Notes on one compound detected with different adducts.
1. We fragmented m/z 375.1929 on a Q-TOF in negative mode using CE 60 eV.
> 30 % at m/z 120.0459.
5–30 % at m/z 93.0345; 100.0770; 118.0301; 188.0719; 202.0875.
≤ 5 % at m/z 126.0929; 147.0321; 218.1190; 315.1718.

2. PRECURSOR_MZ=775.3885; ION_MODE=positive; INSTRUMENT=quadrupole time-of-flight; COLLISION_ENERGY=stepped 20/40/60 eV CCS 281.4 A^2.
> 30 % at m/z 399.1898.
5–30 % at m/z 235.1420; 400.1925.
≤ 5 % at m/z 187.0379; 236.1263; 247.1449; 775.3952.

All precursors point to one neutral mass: 376.2002 from 375.1929 as [M-H]-; 376.1996 from 775.3885 as [2M+Na]+.
Which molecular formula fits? C20H28N2O5. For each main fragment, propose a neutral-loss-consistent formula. from the [M-H]- precursor, 202.0875 C12H12NO2-; 188.0719 C11H10NO2-; 120.0459 C7H6NO-; 118.0301 C7H4NO-; 100.0770 C5H10NO-. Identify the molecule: 2-{[1-(2,2-dimethylpropanoyl)piperidin-3-yl]formamido}-2-(4-methoxyphenyl)acetic acid. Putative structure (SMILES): COc1ccc(C(NC(=O)C2CCCN(C(=O)C(C)(C)C)C2)C(=O)O)cc1.
